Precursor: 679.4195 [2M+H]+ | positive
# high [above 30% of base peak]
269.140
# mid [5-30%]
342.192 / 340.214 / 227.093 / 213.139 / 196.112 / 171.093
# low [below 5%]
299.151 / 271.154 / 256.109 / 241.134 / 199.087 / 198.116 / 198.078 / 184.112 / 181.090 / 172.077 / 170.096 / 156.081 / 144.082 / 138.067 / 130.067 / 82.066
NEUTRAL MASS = 339.2059
FORMULA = C19H25N5O
FRAGMENTS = 340.214 C19H26N5O+; 269.140 C15H17N4O+; 227.093 C12H11N4O+; 213.139 C14H17N2+; 199.087 C12H11N2O+; 172.077 C11H10NO+; 171.093 C11H11N2+; 138.067 C6H8N3O+
SMILES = CC(C)n1cc(C(=O)N2CCc3c(CN4CCCC4)cccc32)nn1
INSTRUMENT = Bruker timsTOF Pro 2
COLLISION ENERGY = 60 eV
CCS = 258.4
